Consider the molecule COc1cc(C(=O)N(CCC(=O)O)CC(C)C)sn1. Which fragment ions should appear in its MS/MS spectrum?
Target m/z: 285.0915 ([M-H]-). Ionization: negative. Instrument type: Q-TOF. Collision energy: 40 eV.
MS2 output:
m/z	RelativeIntensity	label
114.002	213	C4H4NOS-
98.979	60	C3HNOS-
81.976	999	C3NS-
